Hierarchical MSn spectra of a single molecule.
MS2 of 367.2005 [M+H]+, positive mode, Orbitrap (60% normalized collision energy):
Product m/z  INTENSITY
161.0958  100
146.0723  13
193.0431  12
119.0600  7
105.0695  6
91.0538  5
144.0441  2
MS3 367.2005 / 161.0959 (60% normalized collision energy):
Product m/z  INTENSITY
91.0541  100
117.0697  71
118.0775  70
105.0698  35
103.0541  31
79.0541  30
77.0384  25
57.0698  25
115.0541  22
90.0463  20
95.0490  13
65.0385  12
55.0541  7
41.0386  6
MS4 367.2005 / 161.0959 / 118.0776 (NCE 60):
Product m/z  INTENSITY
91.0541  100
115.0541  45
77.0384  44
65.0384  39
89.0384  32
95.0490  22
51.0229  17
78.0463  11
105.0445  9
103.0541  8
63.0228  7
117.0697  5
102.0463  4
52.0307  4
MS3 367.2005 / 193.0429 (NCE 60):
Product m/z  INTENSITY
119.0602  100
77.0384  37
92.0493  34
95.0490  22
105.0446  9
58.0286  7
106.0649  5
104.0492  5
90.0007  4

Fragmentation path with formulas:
C22H27N2O3+, minus C11H14N2O2 gives C11H13O+, minus C2H3O gives C9H10+
formula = C22H26N2O3
smiles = COc1ccc(NC(=O)c2ccc(C(C)(C)C)cc2)cc1N1CCCC1=O
